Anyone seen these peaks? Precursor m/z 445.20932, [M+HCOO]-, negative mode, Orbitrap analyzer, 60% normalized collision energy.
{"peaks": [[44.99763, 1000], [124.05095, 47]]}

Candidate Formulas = C21H28N4O4 (+0.2 ppm), C18H32ClF3N2O2 (+1.7 ppm), C14H34ClN6O3P (-1.8 ppm), C18H29FN4O5 (-2.7 ppm), C23H35Cl2F (+2.8 ppm); 42 CHNOPSFCl formulas within 5 ppm
Formula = C21H28N4O4
Fragments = 124.05095 C5H6N3O-
Smiles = N(Cc1cc(OC)cc(OC)c1)C(=O)CC1CCN(c2ccnc(OC)n2)CC1
Name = N-[(3,5-DIMETHOXYPHENYL)METHYL]-2-[1-(2-METHOXYPYRIMIDIN-4-YL)PIPERIDIN-4-YL]ACETAMIDE
